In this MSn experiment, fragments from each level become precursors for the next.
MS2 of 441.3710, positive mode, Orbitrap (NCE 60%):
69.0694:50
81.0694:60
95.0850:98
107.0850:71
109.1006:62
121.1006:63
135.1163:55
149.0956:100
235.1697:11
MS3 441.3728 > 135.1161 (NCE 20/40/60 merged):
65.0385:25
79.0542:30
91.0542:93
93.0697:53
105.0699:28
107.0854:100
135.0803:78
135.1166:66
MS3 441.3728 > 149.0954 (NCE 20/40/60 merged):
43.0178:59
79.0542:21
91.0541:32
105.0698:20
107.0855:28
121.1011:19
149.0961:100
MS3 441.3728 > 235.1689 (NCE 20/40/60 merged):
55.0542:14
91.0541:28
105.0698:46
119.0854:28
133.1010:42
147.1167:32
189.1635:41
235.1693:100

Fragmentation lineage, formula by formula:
C30H49O2+ -(C20H34O2)-> C10H15+
C30H49O2+ -(C20H36O)-> C10H13O+
C30H49O2+ -(C15H26)-> C15H23O2+
Adduct	[M+H]+
Formula	C30H48O2
Class	Lipids and lipid-like molecules > Prenol lipids
Np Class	Terpenoids / Triterpenoids
Smiles	CC12CCC(C)C(C)C1C1=CC(=O)C3C4(C)CCC(O)C(C)(C)C4CCC3(C)C1(C)CC2
Name	neoilexonol
